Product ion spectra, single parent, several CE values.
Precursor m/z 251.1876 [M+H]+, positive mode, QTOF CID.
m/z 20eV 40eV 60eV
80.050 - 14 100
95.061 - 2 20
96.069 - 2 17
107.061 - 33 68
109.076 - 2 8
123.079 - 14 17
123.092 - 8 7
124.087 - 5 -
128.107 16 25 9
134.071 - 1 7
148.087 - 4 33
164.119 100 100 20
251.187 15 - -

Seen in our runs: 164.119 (C9H14N3+) tops the low-energy scan, 80.050 (C5H6N+) tops the high-energy scan.
1. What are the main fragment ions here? 164.119 C9H14N3+, 148.087 C8H10N3+, 128.107 C7H14NO+, 107.061 C6H7N2+, 96.069 C5H8N2+, 95.061 C5H7N2+, 80.050 C5H6N+
2. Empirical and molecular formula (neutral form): C13H22N4O
3. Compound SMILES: Cc1cnc(C)c(NC(C)CN2CCOCC2)n1
